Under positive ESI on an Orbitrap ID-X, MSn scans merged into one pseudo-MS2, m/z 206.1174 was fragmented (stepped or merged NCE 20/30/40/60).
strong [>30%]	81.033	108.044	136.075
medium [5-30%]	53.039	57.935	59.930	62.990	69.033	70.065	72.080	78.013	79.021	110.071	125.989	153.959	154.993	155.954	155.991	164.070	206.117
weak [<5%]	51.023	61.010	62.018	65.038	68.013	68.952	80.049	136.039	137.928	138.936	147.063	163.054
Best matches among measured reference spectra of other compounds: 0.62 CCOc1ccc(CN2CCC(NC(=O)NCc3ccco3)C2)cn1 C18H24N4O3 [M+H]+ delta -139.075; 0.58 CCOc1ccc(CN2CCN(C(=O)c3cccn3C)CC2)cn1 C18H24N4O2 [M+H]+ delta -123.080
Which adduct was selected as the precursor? [M+H-H2O]+
Neutral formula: C12H17NO3
Identify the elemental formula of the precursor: C12H16NO2+
Structural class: Anilides
SMILES: CCOc1ccc(NC(=O)CC(C)O)cc1
Compound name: Bucetin
